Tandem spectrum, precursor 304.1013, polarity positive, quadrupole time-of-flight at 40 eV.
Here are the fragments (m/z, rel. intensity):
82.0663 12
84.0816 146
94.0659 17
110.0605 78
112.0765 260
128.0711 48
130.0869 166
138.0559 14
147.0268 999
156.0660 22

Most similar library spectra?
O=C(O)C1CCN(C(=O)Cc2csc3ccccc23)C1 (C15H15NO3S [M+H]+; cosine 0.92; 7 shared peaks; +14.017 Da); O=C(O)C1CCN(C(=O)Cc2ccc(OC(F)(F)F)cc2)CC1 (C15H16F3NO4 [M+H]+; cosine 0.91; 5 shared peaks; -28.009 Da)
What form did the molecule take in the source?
[M+H]+
Deduce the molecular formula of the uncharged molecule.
C16H17NO3S
What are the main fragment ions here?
147.0268 C9H7S+; 130.0869 C6H12NO2+; 112.0765 C6H10NO+; 110.0605 C6H8NO+; 84.0816 C5H10N+
Which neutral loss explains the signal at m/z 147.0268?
C7H11NO3
Any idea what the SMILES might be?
O=C(O)C1CCN(C(=O)Cc2csc3ccccc23)CC1
